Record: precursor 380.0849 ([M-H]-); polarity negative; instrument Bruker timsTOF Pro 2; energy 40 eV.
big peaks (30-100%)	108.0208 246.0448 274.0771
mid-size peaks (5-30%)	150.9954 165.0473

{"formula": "C17H20ClN3O3S", "fragments": "246.0448 C12H9ClN3O-; 165.0473 C10H10Cl-; 150.9954 C8H4ClO-; 108.0208 C4H2N3O-", "smiles": "CS(=O)(=O)CCn1ccc(NC(=O)C2(c3cccc(Cl)c3)CCC2)n1"}
